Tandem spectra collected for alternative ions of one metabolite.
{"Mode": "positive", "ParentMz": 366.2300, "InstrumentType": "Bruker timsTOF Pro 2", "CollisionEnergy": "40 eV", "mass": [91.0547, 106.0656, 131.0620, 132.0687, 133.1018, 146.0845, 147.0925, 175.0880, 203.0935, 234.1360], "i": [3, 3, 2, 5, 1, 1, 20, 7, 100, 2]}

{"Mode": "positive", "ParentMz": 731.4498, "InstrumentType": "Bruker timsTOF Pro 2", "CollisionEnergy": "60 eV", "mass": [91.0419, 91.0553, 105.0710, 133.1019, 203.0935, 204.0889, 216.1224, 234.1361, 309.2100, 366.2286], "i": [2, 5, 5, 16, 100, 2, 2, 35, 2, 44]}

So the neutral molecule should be 365.2227 from 366.2300 as [M+H]+; 365.2213 from 731.4498 as [2M+H]+.
Q: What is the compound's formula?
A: C21H27N5O
Q: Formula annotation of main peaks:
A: from the [2M+H]+ precursor, 366.2286 C21H28N5O+; 234.1361 C11H16N5O+; 203.0935 C10H11N4O+; 133.1019 C10H13+; 91.0553 C7H7+
Q: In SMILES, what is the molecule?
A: n1[nH]c(C(=O)N(C)C(c2ccccc2)C(C)C)cc1-c1c(C)nn(C)c1C
Q: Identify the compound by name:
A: N,1',3',5'-tetramethyl-N-(2-methyl-1-phenylpropyl)-1H,1'H-[3,4'-bipyrazole]-5-carboxamide
